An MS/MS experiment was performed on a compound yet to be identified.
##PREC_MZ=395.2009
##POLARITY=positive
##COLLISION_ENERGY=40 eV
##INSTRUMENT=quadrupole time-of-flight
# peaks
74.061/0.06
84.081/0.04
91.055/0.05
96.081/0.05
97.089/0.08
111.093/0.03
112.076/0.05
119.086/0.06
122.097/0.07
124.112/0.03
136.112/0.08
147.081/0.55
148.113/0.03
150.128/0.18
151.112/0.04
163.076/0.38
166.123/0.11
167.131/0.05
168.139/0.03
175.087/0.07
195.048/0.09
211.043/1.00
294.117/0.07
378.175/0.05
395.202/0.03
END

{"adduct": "[M+H]+", "neutral_mass": "394.1926", "precursor_ion": "C20H31N2O4S+", "fragments": "211.043 C10H11O3S+; 150.128 C10H16N+; 147.081 C10H11O+", "formula": "C20H30N2O4S", "rdbe": "7", "groups": "primary amine; sulfonamide; benzene ring; piperidine", "smiles": "CC1(C)Cc2cc(S(=O)(=O)N3CCCCC3C3CC(N)CCO3)ccc2O1"}
